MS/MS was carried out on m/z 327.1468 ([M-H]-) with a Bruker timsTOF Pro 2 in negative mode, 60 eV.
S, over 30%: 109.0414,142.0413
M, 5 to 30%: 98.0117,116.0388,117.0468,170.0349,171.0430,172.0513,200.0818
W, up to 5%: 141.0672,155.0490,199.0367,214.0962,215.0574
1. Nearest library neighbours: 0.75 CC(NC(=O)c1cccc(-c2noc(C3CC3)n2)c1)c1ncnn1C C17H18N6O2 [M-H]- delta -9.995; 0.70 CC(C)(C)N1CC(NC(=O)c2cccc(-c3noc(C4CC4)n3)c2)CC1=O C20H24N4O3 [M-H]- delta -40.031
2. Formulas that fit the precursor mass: C17H20N4O3 (+1.6 ppm), C14H21FN4O4 (-1.8 ppm), C13H25FO8 (+2.2 ppm); 44 CHNOPSFCl formulas within 10 ppm
3. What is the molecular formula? C17H20N4O3
4. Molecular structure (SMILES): c1ccc(C(=O)NC(C(N)=O)C(C)C)cc1-c1noc(C2CC2)n1
